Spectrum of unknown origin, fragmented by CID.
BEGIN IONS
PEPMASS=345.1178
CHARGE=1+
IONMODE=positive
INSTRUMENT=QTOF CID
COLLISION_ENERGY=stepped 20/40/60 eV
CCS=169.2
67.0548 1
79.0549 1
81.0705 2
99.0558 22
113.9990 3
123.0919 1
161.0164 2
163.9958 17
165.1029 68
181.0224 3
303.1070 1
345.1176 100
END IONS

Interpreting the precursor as [M+H]+ gives M = 345.1178 - 1.0073, i.e. 344.1105 Da.
Mass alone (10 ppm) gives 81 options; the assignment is C14H15F3N4O3, error +2.6 ppm, RDBE 8.
Assign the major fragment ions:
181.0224 C5H4F3N2O2+, loss of C9H12N2O
163.9958 C5HF3NO2+, loss of C9H15N3O
99.0558 C4H7N2O+, loss of C10H9F3N2O2
Formula C14H15F3N4O3 - structure n1coc(C(F)(F)F)c1C(=O)NC1CCC(Cc2nnc(C)o2)C1.
